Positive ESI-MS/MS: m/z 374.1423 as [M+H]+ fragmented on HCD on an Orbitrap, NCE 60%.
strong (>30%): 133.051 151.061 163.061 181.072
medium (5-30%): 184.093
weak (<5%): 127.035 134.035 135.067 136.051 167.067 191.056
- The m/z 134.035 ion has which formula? C6H4N3O+
- Top-ranked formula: C18H17F2N5O2
- Anyone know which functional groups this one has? amide, benzene ring, pyrrolidine, pyrazole, pyrimidine, aryl fluoride
- What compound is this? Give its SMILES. Cn1ncc2c(=O)n(CC(=O)N3CCC(c4c(F)cccc4F)C3)cnc21
